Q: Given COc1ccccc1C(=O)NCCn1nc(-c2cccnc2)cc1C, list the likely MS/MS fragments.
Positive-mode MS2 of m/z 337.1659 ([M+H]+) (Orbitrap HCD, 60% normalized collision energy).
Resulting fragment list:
minor [<5%] | 163.0627 [C9H9NO2+], 79.0539 [C6H7+], 77.0383 [C6H5+], 105.0444 [C6H5N2+], 117.0569 [C8H7N+]
intermediate [5-30%] | 134.0598 [C8H8NO+], 178.0863 [C10H12NO2+], 107.0489 [C7H7O+], 160.0868 [C9H10N3+], 95.0488 [C6H7O+]
dominant [>30%] | 135.0438 [C8H7O2+]
